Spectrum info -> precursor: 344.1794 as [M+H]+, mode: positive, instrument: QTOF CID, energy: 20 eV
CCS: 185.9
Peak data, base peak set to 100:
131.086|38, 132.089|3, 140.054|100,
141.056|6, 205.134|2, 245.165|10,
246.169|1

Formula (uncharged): C19H25N3OS. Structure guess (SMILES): Cc1csc(C(C)(C)NCC(=O)NC(c2ccccc2)C2CC2)n1. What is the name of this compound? N-[cyclopropyl(phenyl)methyl]-2-{[2-(4-methyl-1,3-thiazol-2-yl)propan-2-yl]amino}acetamide.
